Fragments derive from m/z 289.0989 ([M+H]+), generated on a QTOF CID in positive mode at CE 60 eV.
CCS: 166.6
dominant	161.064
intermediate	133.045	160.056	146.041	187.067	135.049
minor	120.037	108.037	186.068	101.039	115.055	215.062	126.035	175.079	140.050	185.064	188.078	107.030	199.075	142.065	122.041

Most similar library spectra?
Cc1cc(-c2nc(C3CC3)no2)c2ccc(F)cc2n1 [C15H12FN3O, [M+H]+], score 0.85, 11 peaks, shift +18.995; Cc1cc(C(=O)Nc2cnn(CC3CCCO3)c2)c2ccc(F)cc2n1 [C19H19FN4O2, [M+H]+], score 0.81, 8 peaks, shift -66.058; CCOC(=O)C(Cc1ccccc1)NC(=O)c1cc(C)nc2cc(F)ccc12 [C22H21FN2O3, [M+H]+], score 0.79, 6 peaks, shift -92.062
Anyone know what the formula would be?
C15H13FN2O3
Molecular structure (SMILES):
Cc1cc(C(=O)NC2(C(=O)O)CC2)c2ccc(F)cc2n1
